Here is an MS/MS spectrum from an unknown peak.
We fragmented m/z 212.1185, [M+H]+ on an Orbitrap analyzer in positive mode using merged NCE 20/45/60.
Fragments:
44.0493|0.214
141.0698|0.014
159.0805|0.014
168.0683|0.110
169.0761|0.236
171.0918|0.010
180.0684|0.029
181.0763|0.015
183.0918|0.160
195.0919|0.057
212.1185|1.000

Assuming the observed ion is [M+H]+, M is 212.1185 - 1.0073 = 211.1112 Da.
Within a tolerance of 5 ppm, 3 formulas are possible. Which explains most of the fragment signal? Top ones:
C13H13N3 +1.3 ppm, 98%
C10H14FN3O -4.1 ppm, 28%
C5H17N5O2S +4.4 ppm, 25%
C13H13N3 explains m/z 169.0761 as C11H9N2+, a fragment for which C10H14FN3O has no subformula.
Assigned: C13H13N3; ppm error +1.3; rings + double bonds 9.
The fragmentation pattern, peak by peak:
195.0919 C13H11N2+, loss of ammonia (H3N)
183.0918 C12H11N2+, loss of CH3N
169.0761 C11H9N2+, loss of C2H5N
168.0683 C11H8N2+, loss of C2H6N
44.0493 C2H6N+, loss of C11H8N2
Likely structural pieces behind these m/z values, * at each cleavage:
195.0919 *CC1CC(C*)c2cc3nccnc3cc21
169.0761 *C1CC(*)c2cc3nccnc3cc21
168.0683 *C1CC(*)c2cc3nccnc3cc21
Molecule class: Benzazepines
The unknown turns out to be Varenicline; its formula is C13H13N3 and its SMILES is c1cnc2cc3c(cc2n1)C1CNCC3C1.
